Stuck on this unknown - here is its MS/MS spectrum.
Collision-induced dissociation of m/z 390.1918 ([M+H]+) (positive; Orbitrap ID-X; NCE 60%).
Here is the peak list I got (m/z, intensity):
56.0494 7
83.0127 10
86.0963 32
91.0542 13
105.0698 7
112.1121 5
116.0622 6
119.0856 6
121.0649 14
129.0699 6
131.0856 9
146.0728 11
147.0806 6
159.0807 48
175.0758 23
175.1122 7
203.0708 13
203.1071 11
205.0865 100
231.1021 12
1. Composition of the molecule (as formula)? C21H27NO6
2. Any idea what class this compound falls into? Carboxylic acids and derivatives
3. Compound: EiM07-16861
4. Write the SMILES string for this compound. CCc1cc(=O)oc2c(C)c(OC(C)C(=O)NC(CC(C)C)C(=O)O)ccc12
